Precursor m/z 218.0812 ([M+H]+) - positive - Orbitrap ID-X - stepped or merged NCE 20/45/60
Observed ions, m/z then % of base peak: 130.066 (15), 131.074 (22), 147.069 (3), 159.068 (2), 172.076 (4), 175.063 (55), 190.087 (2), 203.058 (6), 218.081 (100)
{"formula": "C12H11NO3", "smiles": "OC(=O)c1cc(C)nc2ccc(OC)cc12", "name": "6-methoxy-2-methylquinoline-4-carboxylic acid"}
